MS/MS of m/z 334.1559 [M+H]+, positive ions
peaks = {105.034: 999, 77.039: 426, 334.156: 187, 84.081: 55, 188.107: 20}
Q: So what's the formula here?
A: C20H19N3O2
Q: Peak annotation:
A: 105.034 C7H5O+, 84.081 C5H10N+, 77.039 C6H5+
Q: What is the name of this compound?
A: N-(1-benzoylpiperidin-3-yl)-3-cyanobenzamide
Q: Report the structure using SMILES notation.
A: N#Cc1cccc(C(=O)NC2CCCN(C(=O)c3ccccc3)C2)c1
Q: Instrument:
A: Bruker timsTOF Pro 2
Q: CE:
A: 20/40/60 eV combined
Q: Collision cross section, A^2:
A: 185.1
